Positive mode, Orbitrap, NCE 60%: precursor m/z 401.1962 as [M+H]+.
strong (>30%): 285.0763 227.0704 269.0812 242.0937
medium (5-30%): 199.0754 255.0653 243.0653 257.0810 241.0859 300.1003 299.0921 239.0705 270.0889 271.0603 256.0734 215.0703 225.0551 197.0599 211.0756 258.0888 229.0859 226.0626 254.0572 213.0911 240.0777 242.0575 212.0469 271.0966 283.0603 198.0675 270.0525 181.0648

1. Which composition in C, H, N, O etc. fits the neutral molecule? C23H28O6
2. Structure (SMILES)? COc1cc2c(c(OC)c1OC)-c1c(cc3c(c1OC)OCO3)CC(C)C(C)C2
3. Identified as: Schisandrin B
